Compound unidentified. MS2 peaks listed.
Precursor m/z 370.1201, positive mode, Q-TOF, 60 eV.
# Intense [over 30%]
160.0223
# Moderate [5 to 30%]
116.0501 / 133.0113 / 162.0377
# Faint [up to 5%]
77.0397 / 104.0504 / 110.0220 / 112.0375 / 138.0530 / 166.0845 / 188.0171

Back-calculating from [M+H]+, 370.1201 - 1.0073 yields a neutral mass of 369.1128 Da.
Accurate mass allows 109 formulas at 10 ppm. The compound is C17H18F3N3OS (+1.5 ppm, 9 rings plus double bonds).
Sub-formulas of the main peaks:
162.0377 C9H8NS+, loss of C8H11F3N2O
110.0220 C3H3F3N+, loss of C14H16N2OS
Solution: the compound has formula C17H18F3N3OS and SMILES O=C(NC1CCN(CC(F)(F)F)CC1)c1cnc(-c2ccccc2)s1.
